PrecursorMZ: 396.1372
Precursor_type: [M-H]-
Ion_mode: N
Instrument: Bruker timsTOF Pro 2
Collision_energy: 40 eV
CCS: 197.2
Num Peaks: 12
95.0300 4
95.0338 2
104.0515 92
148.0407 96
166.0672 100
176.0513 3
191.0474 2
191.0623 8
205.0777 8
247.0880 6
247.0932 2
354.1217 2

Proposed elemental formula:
C21H20FN3O4
Which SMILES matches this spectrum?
CC(=O)N1CCC(NC(=O)c2cccc3c2oc(=O)n3C)c2ccc(F)cc2C1
